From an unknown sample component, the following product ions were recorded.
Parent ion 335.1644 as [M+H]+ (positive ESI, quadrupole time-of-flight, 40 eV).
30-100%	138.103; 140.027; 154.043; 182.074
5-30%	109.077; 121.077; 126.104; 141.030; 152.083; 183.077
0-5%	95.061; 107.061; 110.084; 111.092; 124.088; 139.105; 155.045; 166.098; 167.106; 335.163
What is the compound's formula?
C17H23ClN4O
Assigned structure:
CCCN(CC(=O)Nc1c(C)nn(C)c1C)c1ccc(Cl)cc1
